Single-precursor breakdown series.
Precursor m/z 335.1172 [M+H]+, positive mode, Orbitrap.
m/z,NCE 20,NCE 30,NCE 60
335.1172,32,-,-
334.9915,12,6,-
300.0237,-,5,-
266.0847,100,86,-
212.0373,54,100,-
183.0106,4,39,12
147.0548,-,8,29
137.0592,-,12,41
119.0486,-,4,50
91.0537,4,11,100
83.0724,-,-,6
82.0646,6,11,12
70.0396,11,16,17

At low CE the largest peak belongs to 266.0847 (C13H16NO3S+); by high CE, 91.0537 (C7H7+) is largest.
fragments: 266.0847 C13H16NO3S+; 212.0373 C9H10NO3S+; 183.0106 C8H7O3S+; 119.0486 C8H7O+; 91.0537 C7H7+; 82.0646 C5H8N+; 70.0396 C2H4N3+
formula: C15H18N4O3S
smiles: CC(=O)c1cccc(S(=O)(=O)N2CCC(n3nccn3)CC2)c1
